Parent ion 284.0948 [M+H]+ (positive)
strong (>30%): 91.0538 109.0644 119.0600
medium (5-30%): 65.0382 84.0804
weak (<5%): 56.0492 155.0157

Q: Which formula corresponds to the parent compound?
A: C13H17NO4S
Q: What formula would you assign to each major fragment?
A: 91.0538 C7H7+; 84.0804 C5H10N+; 65.0382 C5H5+
Q: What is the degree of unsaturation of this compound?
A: 6
Q: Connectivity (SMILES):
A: Cc1ccc(S(=O)(=O)N2CCCCC2C(=O)O)cc1
Q: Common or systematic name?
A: 1-(Toluene-4-sulfonyl)-piperidine-2-carboxylic acid
Q: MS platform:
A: Orbitrap ID-X
Q: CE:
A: 60% (normalized)
